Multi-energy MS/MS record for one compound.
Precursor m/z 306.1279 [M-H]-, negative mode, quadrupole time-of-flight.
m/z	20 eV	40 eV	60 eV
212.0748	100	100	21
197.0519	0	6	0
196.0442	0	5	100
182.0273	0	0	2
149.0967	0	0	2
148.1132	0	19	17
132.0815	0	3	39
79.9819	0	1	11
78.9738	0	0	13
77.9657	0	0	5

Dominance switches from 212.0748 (C10H14NO2S-) to 196.0442 (C9H10NO2S-) across the collision energy range.
Q: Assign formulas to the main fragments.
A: 212.0748 C10H14NO2S-, 196.0442 C9H10NO2S-, 79.9819 H2NO2S-, 78.9738 HNO2S-
Q: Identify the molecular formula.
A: C15H21N3O2S
Q: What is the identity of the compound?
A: 4-tert-butyl-N-[(1R)-1-(1H-imidazol-2-yl)ethyl]benzene-1-sulfonamide
Q: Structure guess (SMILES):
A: S(=O)(=O)(NC(C)c1ncc[nH]1)c1ccc(C(C)(C)C)cc1
